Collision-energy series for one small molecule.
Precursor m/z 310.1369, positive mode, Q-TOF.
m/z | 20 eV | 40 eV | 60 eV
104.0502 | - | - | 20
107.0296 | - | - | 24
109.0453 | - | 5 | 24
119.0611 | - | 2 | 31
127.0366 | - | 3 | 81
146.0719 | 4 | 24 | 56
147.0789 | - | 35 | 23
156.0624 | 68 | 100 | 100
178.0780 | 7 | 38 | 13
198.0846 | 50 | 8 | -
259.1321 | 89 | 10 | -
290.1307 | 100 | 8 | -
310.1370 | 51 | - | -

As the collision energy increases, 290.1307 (C15H17FN3O2+) gives way to 156.0624 (C8H8F2N+) as the dominant ion.
- Adduct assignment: [M+H]+
- Assign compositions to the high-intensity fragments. 290.1307 C15H17FN3O2+, 259.1321 C14H17N3O2+, 198.0846 C9H10F2N3+, 178.0780 C9H9FN3+, 156.0624 C8H8F2N+, 127.0366 C7H5F2+, 109.0453 C7H6F+, 107.0296 C7H4F+
- Neutral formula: C15H17F2N3O2
- Output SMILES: FC(F)c1cccc(NCc2noc(C3CCOCC3)n2)c1
